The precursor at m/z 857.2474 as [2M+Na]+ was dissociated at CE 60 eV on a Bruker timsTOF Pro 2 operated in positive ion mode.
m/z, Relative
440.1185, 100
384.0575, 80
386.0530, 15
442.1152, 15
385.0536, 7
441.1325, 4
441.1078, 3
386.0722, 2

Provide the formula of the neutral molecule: C19H23N5O2S2
Interpreted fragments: 440.1185 C19H23N5NaO2S2+
Rings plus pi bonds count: 11
Compound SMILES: CC(C)(C)NS(=O)(=O)C1(CNc2nc(-c3ccccn3)nc3sccc23)CC1
